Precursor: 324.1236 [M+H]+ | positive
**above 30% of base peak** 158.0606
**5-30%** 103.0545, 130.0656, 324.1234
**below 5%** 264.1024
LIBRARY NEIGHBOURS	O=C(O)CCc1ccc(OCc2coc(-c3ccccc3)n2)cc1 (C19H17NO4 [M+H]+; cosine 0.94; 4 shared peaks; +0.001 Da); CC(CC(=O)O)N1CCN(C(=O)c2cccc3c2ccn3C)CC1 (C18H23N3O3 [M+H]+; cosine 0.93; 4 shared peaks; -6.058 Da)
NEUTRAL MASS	323.1158
FORMULA	C19H17NO4
SMILES	COC(=O)Cc1ccc(OCc2coc(-c3ccccc3)n2)cc1
INSTRUMENT	Bruker timsTOF Pro 2
COLLISION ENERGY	20 eV
CCS	169.9
